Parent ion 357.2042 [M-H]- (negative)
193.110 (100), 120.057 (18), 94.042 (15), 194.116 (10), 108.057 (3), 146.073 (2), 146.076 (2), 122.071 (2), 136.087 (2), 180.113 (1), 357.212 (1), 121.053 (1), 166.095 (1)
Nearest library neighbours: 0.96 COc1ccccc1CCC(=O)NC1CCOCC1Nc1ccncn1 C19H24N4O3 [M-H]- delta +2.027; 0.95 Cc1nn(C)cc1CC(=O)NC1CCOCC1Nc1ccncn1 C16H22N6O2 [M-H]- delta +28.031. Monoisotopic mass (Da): 358.2117. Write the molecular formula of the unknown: C18H26N6O2. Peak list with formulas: 193.110 C9H13N4O-, 120.057 C6H6N3-, 94.042 C4H4N3-. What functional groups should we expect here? amide; pyrazole; pyrimidine. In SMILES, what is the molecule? Cc1nn(C)c(C)c1CCC(=O)NC1CCOCC1Nc1ccncn1. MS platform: Bruker timsTOF Pro 2. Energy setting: 40 eV. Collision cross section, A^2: 186.9.
